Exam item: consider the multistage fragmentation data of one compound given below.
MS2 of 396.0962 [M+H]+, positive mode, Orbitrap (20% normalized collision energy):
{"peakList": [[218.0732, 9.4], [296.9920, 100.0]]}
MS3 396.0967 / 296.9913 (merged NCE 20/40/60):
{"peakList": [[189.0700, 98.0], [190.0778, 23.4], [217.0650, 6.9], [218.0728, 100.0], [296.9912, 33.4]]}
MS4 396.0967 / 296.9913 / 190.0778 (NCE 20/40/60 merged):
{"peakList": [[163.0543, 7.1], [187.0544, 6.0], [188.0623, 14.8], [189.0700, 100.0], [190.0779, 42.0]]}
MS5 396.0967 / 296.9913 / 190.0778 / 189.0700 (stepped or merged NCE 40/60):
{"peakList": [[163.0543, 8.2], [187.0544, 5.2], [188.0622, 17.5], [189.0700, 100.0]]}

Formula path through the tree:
C22H23BrNO+, minus C6H13N gives C16H10BrO+, minus CBrO gives C15H10+, minus H gives C15H9+
{"formula": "C22H22BrNO", "class": "Indanones", "smiles": "c1cc2c(cc1Br)C(NC1CCCCC1)C(=Cc1ccccc1)C2=O"}
